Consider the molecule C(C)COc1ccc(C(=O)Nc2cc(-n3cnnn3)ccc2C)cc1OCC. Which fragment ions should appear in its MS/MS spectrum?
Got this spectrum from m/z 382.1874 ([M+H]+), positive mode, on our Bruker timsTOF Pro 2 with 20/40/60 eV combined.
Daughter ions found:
81.033:130 109.029:343 111.045:89 137.024:999 139.076:63[C8H11O2+] 146.071:62 147.056:86 165.055:993[C9H9O3+] 174.067:144 207.102:695[C12H15O3+] 312.134:65 354.181:173
Collision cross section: 211.6
